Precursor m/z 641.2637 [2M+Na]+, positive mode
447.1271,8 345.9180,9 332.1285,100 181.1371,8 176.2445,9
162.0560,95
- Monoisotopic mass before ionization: 309.1376
- Which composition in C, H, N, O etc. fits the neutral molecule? C16H20FNO4
- What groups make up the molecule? carboxylic acid, amide, benzene ring, morpholine, aryl fluoride
- Molecular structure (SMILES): C(Cc1cccc(F)c1)C(C)C(=O)N1CCOC(C(=O)O)C1
- Which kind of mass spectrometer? Bruker timsTOF Pro 2
- Collision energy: 60 eV
- CCS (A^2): 241.3
